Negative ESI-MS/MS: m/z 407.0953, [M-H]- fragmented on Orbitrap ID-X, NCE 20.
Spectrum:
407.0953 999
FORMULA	C18H21ClN4O3S
